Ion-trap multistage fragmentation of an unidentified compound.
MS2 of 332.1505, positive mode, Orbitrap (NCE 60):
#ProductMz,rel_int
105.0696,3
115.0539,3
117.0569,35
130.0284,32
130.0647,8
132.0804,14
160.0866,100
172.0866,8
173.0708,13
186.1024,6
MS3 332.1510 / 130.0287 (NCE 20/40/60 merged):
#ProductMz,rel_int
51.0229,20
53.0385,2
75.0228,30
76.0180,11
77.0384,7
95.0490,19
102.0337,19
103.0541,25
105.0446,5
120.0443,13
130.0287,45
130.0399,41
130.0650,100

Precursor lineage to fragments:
C19H18N5O+, minus C11H14N4 gives C8H4NO+
adduct	[M+H]+
formula	C19H17N5O
smiles	O=C(NCCn1nc(-c2ccncc2)cc1C)c1cccc(C#N)c1
